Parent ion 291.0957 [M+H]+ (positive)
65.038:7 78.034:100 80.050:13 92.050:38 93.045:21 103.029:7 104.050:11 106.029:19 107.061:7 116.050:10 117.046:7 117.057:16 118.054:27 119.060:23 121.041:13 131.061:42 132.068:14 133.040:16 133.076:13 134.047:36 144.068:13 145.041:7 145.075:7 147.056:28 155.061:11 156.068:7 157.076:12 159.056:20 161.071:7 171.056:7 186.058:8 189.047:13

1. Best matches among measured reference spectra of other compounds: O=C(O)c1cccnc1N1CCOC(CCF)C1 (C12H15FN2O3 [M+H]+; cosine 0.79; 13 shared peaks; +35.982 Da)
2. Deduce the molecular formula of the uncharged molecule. C12H13F3N2O3
3. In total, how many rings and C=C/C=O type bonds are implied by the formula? 6
4. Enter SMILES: O=C(O)c1cccnc1N1CCOC(CC(F)(F)F)C1
5. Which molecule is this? 2-[2-(2,2,2-trifluoroethyl)morpholin-4-yl]pyridine-3-carboxylic acid
6. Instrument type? Bruker timsTOF Pro 2
7. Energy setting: 60 eV
8. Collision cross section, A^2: 156.8
